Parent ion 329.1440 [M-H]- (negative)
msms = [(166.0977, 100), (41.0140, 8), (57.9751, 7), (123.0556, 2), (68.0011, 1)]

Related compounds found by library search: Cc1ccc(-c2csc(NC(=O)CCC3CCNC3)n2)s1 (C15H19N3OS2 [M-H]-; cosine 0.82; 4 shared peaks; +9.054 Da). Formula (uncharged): C17H22N4OS. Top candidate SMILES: Cc1cc(C)cc(-c2nnc(NC(=O)CCC3CCNC3)s2)c1. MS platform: Orbitrap ID-X. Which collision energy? NCE 60.
